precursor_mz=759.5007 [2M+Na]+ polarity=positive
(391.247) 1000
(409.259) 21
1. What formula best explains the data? C22H32N4O
2. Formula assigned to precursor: C44H64N8NaO2+
3. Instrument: Bruker timsTOF Pro 2
4. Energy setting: 20/40/60 eV combined
5. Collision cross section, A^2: 291.0
